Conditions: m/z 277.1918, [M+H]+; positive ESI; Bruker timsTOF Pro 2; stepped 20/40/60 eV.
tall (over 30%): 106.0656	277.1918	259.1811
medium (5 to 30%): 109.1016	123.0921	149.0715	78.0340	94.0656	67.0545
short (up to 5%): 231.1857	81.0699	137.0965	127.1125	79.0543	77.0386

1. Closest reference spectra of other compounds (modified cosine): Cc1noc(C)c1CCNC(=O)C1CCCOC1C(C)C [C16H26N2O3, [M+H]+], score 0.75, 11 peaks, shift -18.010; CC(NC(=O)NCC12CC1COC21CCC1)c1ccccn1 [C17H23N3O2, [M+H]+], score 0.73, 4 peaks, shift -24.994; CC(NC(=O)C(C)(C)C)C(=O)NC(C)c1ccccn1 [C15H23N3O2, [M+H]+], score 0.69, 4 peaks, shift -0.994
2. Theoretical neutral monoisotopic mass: 276.1838
3. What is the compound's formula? C16H24N2O2
4. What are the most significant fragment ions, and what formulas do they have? 259.1811 C16H23N2O+; 109.1016 C8H13+; 106.0656 C7H8N+
5. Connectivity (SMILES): C1CCC(O)(C(=O)NCCc2ccccn2)CC1(C)C
